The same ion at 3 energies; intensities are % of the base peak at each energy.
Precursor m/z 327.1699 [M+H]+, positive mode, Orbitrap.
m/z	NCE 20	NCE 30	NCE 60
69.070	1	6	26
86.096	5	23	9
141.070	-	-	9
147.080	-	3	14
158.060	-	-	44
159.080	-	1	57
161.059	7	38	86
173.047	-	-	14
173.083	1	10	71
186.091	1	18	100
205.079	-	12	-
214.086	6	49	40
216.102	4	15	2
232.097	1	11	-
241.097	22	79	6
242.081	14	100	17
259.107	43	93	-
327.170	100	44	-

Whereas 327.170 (C19H23N2O3+) is the most intense fragment under gentle conditions, 186.091 (C12H12NO+) prevails under harsh ones.
{"fragments": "259.107 C14H15N2O3+, 242.081 C14H12NO3+, 241.097 C14H13N2O2+, 216.102 C13H14NO2+, 214.086 C13H12NO2+, 186.091 C12H12NO+, 173.083 C11H11NO+, 173.047 C10H7NO2+", "formula": "C19H22N2O3", "smiles": "CC1Cc2cc(-c3cc(CC(=O)NC4CCCC4)no3)ccc2O1"}
